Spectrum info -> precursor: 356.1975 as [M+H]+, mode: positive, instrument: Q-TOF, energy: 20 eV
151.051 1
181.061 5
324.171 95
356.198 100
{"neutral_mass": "355.1896", "formula": "C20H25N3O3", "fragments": "324.171 C19H22N3O2+; 181.061 C8H9N2O3+", "neutral_losses": "CH4O (methanol) to 324.171", "smiles": "COCCn1nc(C(=O)N2CCC(Cc3ccccc3)CC2)ccc1=O", "name": "6-(4-benzylpiperidine-1-carbonyl)-2-(2-methoxyethyl)-2,3-dihydropyridazin-3-one"}
